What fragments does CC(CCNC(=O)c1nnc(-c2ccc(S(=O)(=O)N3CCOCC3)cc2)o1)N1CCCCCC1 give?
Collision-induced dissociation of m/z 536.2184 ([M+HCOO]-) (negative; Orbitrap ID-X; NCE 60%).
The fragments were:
above 30% of base peak: 41.998 [CNO-]	44.998	144.032. 5-30%: 119.024	147.019. below 5%: 108.021 [C4H2N3O-].
